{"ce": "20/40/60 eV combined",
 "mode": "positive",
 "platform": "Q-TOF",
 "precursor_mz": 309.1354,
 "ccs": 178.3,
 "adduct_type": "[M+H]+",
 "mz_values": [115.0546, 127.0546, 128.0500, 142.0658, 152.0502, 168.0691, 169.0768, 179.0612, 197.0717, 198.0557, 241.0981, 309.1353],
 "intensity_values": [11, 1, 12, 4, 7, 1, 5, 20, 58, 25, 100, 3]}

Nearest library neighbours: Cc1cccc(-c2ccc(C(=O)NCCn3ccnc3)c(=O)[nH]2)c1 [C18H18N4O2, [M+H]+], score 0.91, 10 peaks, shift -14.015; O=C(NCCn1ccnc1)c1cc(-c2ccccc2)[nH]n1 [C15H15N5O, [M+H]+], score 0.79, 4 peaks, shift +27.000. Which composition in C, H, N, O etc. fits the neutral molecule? C17H16N4O2. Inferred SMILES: O=C(NCCn1ccnc1)c1ccc(-c2ccccc2)[nH]c1=O.
